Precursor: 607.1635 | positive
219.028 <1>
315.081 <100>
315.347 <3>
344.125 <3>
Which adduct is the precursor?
[2M+Na]+
Assigned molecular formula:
C14H16N2O3S
From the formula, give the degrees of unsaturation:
8
Instrument:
Bruker timsTOF Pro 2
CE:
stepped 20/40/60 eV
CCS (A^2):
255.1
